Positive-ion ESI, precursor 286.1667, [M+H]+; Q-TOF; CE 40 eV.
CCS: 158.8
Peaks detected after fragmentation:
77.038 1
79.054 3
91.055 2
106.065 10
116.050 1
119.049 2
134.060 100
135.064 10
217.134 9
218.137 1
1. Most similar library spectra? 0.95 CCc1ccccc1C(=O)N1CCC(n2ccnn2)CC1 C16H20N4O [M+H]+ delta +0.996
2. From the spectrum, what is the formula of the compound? C15H19N5O
3. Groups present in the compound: amide; tertiary amine; benzene ring; piperidine
4. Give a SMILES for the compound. NC(=O)c1cccc(CN2CCC(n3cncn3)CC2)c1
